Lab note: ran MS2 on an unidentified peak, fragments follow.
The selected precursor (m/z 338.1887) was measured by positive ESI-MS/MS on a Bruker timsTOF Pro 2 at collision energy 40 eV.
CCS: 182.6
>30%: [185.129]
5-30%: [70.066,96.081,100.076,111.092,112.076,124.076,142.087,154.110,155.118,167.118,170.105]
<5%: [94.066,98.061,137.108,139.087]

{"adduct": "[M+H]+", "formula": "C17H24FN3O3", "smiles": "O=C(CCN1CCN2CCOCC2(CO)C1)Nc1cccc(F)c1"}
